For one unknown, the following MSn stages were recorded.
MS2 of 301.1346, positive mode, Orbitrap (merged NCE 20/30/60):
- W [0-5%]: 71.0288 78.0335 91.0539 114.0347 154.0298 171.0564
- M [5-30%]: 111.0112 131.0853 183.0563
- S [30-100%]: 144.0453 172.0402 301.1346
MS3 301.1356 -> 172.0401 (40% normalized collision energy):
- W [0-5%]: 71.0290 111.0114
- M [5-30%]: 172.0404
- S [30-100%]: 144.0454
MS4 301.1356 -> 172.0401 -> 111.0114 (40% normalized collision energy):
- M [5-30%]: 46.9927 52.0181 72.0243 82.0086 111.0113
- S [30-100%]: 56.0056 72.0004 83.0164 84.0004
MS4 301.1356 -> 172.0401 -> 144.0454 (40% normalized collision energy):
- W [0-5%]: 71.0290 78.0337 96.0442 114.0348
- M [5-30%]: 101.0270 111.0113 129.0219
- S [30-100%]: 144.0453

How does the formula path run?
C17H18FN2O2+ -(C7H12FN)-> C10H6NO2+ -(CO)-> C9H6NO+
Adduct	[M+H]+
Formula	C17H17FN2O2
Smiles	COc1cnc(C(=O)N2CCC(c3ccccc3)C2)c(F)c1
